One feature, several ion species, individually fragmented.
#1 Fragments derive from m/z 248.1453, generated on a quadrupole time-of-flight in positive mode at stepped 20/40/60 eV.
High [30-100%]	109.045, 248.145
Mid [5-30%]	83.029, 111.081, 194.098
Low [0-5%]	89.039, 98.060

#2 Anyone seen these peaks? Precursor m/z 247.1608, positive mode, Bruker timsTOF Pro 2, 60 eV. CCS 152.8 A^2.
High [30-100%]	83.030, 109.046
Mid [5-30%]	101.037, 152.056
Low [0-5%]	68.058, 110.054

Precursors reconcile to 264.1646 from 248.1453 as [M+H-NH3]+; 264.1641 from 247.1608 as [M+H-H2O]+.
What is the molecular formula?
C15H21FN2O
Fragment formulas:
from the [M+H-NH3]+ precursor, 194.098 C11H13FNO+; 111.081 C7H11O+; 109.045 C7H6F+
Structural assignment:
c1ccc(CN(C(=O)CCCN)C2CCC2)c(F)c1
